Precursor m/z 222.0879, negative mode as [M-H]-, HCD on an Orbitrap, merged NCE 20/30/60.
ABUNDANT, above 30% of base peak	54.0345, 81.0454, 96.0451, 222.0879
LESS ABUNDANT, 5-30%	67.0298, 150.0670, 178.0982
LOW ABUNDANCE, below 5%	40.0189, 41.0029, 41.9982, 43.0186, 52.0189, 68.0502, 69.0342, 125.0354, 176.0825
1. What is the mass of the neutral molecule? 223.0957
2. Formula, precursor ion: C10H12N3O3-
3. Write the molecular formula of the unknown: C10H13N3O3
4. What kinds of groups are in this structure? carboxylic acid; amide; pyrrolidine; pyrazole
5. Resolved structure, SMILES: Cn1nccc1C(=O)N1CCCC1C(=O)O
